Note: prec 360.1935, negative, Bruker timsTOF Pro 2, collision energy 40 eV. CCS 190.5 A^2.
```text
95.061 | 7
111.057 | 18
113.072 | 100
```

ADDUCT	[M+HCOO]-
CANDIDATE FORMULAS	C18H25N3O2 (+2.0 ppm), C8H23F2N9O2 (+3.2 ppm), C13H26ClN7 (+4.7 ppm), C12H27F2N3O4 (-5.3 ppm), C13H23F2N7 (-9.5 ppm); 18 CHNOPSFCl formulas within 10 ppm
FORMULA	C18H25N3O2
PRECURSOR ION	C19H26N3O4-
FRAGMENTS	113.072 C5H9N2O-, 111.057 C5H7N2O-, 95.061 C5H7N2-
RDBE	8
SMILES	C(NC(=O)NCC1(Cc2ccccc2)CCC1)C(=O)NC1CC1
